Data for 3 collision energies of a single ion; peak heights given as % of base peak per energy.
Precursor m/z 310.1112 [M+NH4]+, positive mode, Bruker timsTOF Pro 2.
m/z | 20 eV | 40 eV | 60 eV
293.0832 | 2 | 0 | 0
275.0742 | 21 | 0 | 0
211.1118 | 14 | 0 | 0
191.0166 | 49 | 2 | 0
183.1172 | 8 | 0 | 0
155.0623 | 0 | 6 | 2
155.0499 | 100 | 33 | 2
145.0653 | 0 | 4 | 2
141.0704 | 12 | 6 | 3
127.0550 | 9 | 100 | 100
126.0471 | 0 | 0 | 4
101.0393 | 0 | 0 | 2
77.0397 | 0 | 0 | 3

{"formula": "C15H16O4S", "smiles": "CCCC(C(=O)O)S(=O)(=O)c1ccc2ccccc2c1"}
